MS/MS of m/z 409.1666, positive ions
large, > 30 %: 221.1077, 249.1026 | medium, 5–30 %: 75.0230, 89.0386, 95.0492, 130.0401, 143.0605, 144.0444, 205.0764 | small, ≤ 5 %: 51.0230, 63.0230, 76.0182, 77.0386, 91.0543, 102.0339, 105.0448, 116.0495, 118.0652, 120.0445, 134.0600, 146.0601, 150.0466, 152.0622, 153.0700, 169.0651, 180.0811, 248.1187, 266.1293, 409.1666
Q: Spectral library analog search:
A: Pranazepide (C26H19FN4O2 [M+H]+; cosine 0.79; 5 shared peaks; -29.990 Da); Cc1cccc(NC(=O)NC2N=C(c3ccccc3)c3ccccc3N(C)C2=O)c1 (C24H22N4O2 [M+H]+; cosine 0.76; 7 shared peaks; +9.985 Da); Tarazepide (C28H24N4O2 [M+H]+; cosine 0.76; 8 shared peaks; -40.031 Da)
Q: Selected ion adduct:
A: [M+H]+
Q: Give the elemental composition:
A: C25H20N4O2
Q: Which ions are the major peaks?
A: 266.1293 C16H16N3O+; 249.1026 C16H13N2O+; 221.1077 C15H13N2+; 205.0764 C14H9N2+; 144.0444 C9H6NO+; 143.0605 C9H7N2+; 89.0386 C7H5+; 75.0230 C6H3+
Q: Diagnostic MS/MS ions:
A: 77.0386 = phenyl
Q: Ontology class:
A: Carboxylic acids and derivatives / Amino acids, peptides, and analogues
Q: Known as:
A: Devazepide
Q: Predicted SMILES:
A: CN1C(=O)C(NC(=O)c2cc3ccccc3[nH]2)N=C(c2ccccc2)c2ccccc21
Q: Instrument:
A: Orbitrap ID-X, MSn scans merged into one pseudo-MS2
Q: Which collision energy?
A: stepped or merged NCE 20/30/40/60
